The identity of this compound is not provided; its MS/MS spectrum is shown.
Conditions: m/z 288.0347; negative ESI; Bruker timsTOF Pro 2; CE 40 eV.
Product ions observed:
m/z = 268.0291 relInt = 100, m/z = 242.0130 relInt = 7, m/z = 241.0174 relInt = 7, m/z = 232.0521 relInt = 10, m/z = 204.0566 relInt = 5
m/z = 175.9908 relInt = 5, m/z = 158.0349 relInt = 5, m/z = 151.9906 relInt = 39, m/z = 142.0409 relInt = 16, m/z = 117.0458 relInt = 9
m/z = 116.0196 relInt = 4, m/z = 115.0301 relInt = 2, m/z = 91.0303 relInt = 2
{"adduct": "[M-H]-", "precursor_ion": "C14H8ClFN3O-", "neutral_losses": "FH (hydrogen fluoride) to 268.0291", "formula": "C14H9ClFN3O", "groups": "amide; benzene ring; pyridine; imidazole; aryl fluoride; aryl chloride", "smiles": "O=C(Nc1cc(Cl)ccc1F)c1ccc2nccn2c1"}
